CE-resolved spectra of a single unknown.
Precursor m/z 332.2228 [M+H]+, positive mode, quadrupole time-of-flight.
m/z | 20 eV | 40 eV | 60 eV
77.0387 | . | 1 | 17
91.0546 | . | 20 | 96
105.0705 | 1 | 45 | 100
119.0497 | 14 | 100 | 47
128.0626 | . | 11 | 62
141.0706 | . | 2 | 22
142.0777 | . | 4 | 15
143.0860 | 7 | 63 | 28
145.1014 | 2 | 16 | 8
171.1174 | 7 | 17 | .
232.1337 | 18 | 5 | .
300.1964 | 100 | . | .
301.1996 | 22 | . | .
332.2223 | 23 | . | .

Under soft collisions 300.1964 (C19H26NO2+) leads; under hard collisions 105.0705 (C8H9+) leads.
fragments	300.1964 C19H26NO2+, 232.1337 C14H18NO2+, 171.1174 C13H15+, 145.1014 C11H13+, 143.0860 C11H11+, 142.0777 C11H10+, 141.0706 C11H9+, 128.0626 C10H8+
formula	C20H29NO3
smiles	COC1(CC(=O)NCC2(c3ccccc3C)CCOCC2)CCC1
name	2-(1-methoxycyclobutyl)-N-{[4-(2-methylphenyl)oxan-4-yl]methyl}acetamide
